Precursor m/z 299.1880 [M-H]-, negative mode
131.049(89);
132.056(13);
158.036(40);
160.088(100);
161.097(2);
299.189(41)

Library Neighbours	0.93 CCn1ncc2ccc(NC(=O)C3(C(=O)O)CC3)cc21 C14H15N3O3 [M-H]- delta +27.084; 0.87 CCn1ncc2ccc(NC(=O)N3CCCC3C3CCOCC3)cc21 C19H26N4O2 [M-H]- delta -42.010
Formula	C17H24N4O
Smiles	C1CC(CCC(=O)Nc2ccc3cnn(CC)c3c2)CCN1
Instrument	Bruker timsTOF Pro 2
Collision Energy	40 eV
Ccs	182.7
